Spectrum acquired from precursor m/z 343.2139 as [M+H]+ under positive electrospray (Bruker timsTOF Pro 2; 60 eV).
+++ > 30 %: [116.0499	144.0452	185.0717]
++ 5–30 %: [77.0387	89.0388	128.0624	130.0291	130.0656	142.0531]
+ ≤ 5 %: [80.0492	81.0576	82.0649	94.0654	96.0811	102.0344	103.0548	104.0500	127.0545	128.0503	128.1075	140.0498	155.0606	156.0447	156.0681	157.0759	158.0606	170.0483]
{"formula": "C19H26N4O2", "smiles": "COC1CC(CN(C)C(=O)c2cn(C)nc2-c2ccccc2)N(C)C1"}
